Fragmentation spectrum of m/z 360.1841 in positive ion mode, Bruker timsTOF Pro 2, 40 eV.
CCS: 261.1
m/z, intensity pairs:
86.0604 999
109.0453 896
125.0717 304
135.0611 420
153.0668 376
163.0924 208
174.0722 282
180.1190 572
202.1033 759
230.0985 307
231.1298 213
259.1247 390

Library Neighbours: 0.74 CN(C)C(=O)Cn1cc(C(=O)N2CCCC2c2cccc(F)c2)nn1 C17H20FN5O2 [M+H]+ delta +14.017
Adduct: [M+H]+
Candidate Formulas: C15H31F2NO2S2 (+1.1 ppm), C18H22FN5O2 (+3.0 ppm), C19H31Cl2NO (-4.0 ppm), C17H26FNO6 (+6.7 ppm), C13H31ClN3O4P (+7.7 ppm); 51 CHNOPSFCl formulas within 10 ppm
Formula: C18H22FN5O2
Fragments: 180.1190 C11H15FN+; 174.0722 C11H9FN+; 163.0924 C11H12F+; 135.0611 C9H8F+; 109.0453 C7H6F+; 86.0604 C4H8NO+
Diagnostic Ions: 109.0453 = fluorobenzyl
Smiles: CN(C)C(=O)Cn1cc(C(=O)N2CCCC2Cc2ccc(F)cc2)nn1
Name: 2-(4-{2-[(4-fluorophenyl)methyl]pyrrolidine-1-carbonyl}-1H-1,2,3-triazol-1-yl)-N,N-dimethylacetamide
